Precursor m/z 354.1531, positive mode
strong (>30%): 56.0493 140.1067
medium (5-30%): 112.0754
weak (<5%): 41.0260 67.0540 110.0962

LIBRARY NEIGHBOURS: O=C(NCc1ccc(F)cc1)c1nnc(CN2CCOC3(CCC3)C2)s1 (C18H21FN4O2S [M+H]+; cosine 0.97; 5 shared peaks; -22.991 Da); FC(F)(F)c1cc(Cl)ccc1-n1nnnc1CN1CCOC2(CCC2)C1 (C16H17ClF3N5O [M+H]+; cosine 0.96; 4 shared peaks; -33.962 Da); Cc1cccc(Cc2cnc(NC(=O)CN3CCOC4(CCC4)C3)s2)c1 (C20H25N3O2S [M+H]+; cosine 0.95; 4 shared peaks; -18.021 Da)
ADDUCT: [M+H]+
NEUTRAL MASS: 353.1463
FORMULA: C16H18F3N5O
SMILES: FC(F)(F)c1ccc(-n2nnnc2CN2CCOC3(CCC3)C2)cc1
INSTRUMENT: Orbitrap ID-X, MSn scans merged into one pseudo-MS2
COLLISION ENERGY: merged NCE 15/20/40/60
